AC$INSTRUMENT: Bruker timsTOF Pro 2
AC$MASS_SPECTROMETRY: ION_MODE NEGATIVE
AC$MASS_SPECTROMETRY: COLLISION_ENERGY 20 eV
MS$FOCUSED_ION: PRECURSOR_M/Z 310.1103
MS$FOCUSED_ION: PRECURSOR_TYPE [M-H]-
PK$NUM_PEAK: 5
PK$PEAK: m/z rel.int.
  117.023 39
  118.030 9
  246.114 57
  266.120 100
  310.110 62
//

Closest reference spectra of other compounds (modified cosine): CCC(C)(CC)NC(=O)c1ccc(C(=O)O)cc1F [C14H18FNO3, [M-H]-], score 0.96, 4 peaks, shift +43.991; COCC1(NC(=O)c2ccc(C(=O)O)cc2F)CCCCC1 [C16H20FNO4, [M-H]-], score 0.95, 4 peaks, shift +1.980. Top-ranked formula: C15H18FNO5. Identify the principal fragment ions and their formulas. 266.120 C14H17FNO3-, 118.030 C7H4NO-. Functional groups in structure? carboxylic acid; amide; methoxy; benzene ring; aryl fluoride. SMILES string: COCC1(NC(=O)c2ccc(C(=O)O)cc2F)CCOCC1.
